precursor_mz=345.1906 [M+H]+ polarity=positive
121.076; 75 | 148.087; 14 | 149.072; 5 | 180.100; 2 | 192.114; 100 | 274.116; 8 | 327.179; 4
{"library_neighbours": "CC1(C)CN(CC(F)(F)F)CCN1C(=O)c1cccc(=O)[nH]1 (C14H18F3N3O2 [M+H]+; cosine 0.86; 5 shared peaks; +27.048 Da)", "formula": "C16H23F3N4O", "fragments": "274.116 C12H15F3N3O+, 192.114 C10H14N3O+, 149.072 C8H9N2O+, 148.087 C8H10N3+, 121.076 C7H9N2+", "smiles": "CN(C)c1ccnc(C(=O)N2CCN(CC(F)(F)F)CC2(C)C)c1", "instrument": "Bruker timsTOF Pro 2", "collision_energy": "40 eV", "ccs": "179.8"}
